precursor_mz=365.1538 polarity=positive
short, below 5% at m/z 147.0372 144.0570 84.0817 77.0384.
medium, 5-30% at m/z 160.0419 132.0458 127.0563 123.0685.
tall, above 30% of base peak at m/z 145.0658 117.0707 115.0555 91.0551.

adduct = [M+H]+
neutral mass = 364.1457
formula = C18H24N2O4S
fragments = 145.0658 C10H9O+, 117.0707 C9H9+, 115.0555 C9H7+
diagnostic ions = 84.0817 = tetrahydropyridinium (piperidine type)
smiles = CCS(=O)(=O)N1CCC(C(=O)NC(C)c2cc3ccccc3o2)CC1
instrument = Bruker timsTOF Pro 2
collision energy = 60 eV
ccs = 274.8
